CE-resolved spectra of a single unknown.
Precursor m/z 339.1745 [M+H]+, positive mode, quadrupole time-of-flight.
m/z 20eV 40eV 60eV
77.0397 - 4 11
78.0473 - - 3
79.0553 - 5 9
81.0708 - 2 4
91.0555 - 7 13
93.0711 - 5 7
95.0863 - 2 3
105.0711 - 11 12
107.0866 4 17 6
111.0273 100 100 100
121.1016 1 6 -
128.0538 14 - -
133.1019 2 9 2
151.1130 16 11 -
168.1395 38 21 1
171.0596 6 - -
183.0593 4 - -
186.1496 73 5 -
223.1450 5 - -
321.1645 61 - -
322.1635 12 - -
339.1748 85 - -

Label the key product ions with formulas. 321.1645 C17H25N2O2S+, 186.1496 C10H20NO2+, 168.1395 C10H18NO+, 151.1130 C10H15O+, 128.0538 C6H10NS+, 111.0273 C6H7S+, 107.0866 C8H11+, 105.0711 C8H9+. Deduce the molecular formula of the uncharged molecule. C17H26N2O3S. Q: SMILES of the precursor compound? Cc1cscc1CNC(=O)NCC1CCC2(CCOCC2)C1O.
